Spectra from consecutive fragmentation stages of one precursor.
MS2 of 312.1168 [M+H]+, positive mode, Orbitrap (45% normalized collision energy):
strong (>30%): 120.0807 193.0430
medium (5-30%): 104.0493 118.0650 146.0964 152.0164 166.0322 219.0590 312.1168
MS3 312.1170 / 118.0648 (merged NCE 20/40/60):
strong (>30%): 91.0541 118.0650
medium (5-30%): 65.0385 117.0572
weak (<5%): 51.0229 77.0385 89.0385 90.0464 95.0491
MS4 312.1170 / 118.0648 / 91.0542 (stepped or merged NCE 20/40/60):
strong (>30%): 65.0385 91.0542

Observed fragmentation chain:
C17H18N3OS+, minus C9H10N2OS gives C8H8N+, minus CHN gives C7H7+
Formula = C17H17N3OS
Smiles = Oc1ccc2nc(N3CCN(c4ccccc4)CC3)sc2c1
Name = 2-(4-phenylpiperazin-1-yl)benzo[d]thiazol-6-ol
